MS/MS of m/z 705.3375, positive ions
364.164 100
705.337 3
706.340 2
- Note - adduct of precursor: [2M+Na]+
- what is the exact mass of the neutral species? 341.1739
- MolecularFormula: C19H23N3O3
- Write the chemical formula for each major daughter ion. 364.164 C19H23N3NaO3+
- Equivalents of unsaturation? 10
- MS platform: Bruker timsTOF Pro 2
- Which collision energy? 20 eV
- CCS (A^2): 257.5
